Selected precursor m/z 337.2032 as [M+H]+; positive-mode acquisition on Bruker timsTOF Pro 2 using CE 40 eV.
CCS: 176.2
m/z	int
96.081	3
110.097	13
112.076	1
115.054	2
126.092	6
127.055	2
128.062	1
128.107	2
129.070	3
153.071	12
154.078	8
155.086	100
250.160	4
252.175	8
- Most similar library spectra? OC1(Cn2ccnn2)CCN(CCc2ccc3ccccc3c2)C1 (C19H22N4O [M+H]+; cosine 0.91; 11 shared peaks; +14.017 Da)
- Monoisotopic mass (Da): 336.1950
- MolecularFormula: C20H24N4O
- Fragment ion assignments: 252.175 C18H22N+, 250.160 C18H20N+, 155.086 C12H11+, 154.078 C12H10+, 153.071 C12H9+, 129.070 C10H9+, 126.092 C7H12NO+, 110.097 C7H12N+
- Structure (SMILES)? OC1(Cn2ccnn2)CCCN(CCc2ccc3ccccc3c2)C1
